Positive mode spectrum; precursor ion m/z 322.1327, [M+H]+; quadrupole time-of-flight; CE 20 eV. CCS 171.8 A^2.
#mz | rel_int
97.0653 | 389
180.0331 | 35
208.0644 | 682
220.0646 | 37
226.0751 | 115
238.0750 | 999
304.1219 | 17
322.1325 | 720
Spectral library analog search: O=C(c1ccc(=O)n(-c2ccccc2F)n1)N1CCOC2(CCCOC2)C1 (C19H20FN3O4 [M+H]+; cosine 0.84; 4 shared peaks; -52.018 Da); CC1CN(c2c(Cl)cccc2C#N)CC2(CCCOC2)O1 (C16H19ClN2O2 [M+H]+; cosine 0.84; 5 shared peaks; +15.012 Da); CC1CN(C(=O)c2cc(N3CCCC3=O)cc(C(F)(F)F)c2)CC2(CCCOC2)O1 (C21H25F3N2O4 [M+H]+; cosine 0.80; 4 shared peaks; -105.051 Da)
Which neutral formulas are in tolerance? C12H13F2N9 (-2.4 ppm), C16H20ClN3O2 (+3.2 ppm), C11H17F6N3O (-6.7 ppm), C21H20ClN (-9.4 ppm); 44 CHNOPSFCl formulas within 10 ppm
Chemical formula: C16H20ClN3O2
Which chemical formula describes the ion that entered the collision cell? C16H21ClN3O2+
Peak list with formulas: 238.0750 C11H13ClN3O+; 226.0751 C10H13ClN3O+; 220.0646 C11H11ClN3+; 208.0644 C10H11ClN3+; 180.0331 C8H7ClN3+; 97.0653 C6H9O+
Elucidated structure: Cc1c(Cl)cnc(N2CC(C)OC3(CCCOC3)C2)c1C#N
